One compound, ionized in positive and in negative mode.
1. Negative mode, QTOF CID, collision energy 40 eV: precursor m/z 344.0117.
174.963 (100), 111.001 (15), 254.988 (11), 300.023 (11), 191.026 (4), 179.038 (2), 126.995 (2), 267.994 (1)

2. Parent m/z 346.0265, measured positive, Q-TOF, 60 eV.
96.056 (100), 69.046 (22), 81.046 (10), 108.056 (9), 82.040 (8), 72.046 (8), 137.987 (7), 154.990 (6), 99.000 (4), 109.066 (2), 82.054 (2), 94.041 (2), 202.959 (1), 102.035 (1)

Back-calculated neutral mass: 345.0190 from 344.0117 as [M-H]-, 345.0192 from 346.0265 as [M+H]+.
{"formula": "C12H12ClN3O5S", "fragments": "from the [M-H]- precursor, 300.023 C11H11ClN3O3S-; 174.963 C6H4ClO2S-; 111.001 C6H4Cl-", "smiles": "C(CO)n1cc(NS(=O)(=O)c2ccc(C(=O)O)c(Cl)c2)cn1", "name": "2-chloro-4-{[1-(2-hydroxyethyl)-1H-pyrazol-4-yl]sulfamoyl}benzoic acid"}
